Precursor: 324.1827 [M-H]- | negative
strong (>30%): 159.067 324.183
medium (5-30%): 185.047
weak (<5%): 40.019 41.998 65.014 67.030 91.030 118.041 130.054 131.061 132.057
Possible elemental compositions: C18H23N5O (-0.9 ppm), C13H23F4N5 (+3.1 ppm), C17H27NO5 (+3.2 ppm), C15H29F2NO2S (+3.9 ppm); 10 CHNOPSFCl formulas within 5 ppm. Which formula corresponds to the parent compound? C18H23N5O. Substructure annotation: amide, secondary amine, pyridine, pyrrolidine, pyrazole. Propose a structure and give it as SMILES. O=C(CC1CNC2CCCCC12)Nc1cncc(-c2ccn[nH]2)c1. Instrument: Orbitrap ID-X, MSn scans merged into one pseudo-MS2. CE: stepped or merged NCE 20/40/60.
